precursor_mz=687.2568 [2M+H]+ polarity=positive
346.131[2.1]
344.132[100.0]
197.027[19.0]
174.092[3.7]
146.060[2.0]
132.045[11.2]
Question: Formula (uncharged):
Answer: C19H21NO3S
Question: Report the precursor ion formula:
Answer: C38H43N2O6S2+
Question: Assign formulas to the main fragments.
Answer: 344.132 C19H22NO3S+, 197.027 C9H9O3S+, 174.092 C11H12NO+, 132.045 C8H6NO+
Question: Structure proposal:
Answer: Cc1ccc(S(C)(=O)=O)cc1C(=O)N1CCCCc2ccccc21
Question: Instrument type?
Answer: Bruker timsTOF Pro 2
Question: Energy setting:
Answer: 60 eV
Question: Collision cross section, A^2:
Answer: 238.8
